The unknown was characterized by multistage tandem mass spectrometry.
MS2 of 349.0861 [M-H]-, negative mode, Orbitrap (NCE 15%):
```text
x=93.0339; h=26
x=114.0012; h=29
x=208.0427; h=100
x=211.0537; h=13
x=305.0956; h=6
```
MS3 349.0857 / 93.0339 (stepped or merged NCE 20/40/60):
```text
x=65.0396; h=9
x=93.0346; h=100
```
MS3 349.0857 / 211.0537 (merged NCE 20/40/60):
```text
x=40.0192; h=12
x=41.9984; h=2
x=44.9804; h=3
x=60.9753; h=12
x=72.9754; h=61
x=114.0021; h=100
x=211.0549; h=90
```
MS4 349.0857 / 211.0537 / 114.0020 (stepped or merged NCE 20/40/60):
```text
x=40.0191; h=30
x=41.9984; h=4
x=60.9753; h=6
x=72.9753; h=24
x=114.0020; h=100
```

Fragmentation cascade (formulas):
C16H17N2O5S-, minus C10H12N2O4S gives C6H5O-
C16H17N2O5S-, minus C7H6O3 gives C9H11N2O2S-, minus C5H7NO gives C4H4NOS-
Assigned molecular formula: C16H18N2O5S. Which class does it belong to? Organic acids and derivatives / Carboxylic acids and derivatives. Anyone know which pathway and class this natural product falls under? Amino acids and Peptides; β-lactams; Penicillins. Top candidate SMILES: CC1(C)SC2C(NC(=O)COc3ccccc3)C(=O)N2C1C(=O)O. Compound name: penicillin v. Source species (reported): Sarocladium strictum.
